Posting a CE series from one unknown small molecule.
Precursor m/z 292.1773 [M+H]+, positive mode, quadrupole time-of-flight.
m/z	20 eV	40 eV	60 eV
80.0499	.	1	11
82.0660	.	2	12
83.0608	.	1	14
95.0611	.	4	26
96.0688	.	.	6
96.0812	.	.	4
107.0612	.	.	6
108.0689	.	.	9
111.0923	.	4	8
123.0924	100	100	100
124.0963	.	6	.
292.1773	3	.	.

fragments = 123.0924 C7H11N2+, 95.0611 C5H7N2+, 83.0608 C4H7N2+, 82.0660 C5H8N+, 80.0499 C5H6N+
formula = C14H21N5O2
smiles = CCc1nn(C)cc1CN1CCOCC1c1nc(C)no1
